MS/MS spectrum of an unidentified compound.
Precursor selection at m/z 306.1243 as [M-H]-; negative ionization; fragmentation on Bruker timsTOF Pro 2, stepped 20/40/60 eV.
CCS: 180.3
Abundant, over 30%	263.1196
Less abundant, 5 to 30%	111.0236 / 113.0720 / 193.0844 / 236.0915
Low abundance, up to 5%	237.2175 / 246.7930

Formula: C15H18FN3O3
Smiles: c1cc(F)c2c(c1)C(NC(=O)C1CCCN1C(N)=O)CCO2
Name: (2S)-N2-[(4S)-8-fluoro-3,4-dihydro-2H-1-benzopyran-4-yl]pyrrolidine-1,2-dicarboxamide
